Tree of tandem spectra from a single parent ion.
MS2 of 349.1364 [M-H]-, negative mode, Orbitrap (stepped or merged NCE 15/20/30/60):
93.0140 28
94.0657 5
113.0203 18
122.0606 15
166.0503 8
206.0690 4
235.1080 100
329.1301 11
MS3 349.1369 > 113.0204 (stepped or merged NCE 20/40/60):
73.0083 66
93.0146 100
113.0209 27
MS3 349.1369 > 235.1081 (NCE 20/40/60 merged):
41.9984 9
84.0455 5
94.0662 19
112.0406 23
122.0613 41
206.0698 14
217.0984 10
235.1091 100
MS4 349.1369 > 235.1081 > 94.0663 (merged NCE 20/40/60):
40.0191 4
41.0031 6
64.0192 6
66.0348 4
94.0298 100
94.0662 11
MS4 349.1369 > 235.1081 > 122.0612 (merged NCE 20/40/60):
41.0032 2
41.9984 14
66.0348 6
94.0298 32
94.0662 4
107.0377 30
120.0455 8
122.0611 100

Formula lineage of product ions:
C18H19F2N2O3- -(C12H16N2O3)-> C6H3F2-
C18H19F2N2O3- -(C6H4F2)-> C12H15N2O3- -(C6H7NO3)-> C6H8N-
C18H19F2N2O3- -(C6H4F2)-> C12H15N2O3- -(C5H7NO2)-> C7H8NO-
Question: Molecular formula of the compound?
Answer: C18H20F2N2O3
Question: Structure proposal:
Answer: CCc1cc(C(=O)NC(CC)C(O)c2c(F)cccc2F)cc(=O)[nH]1
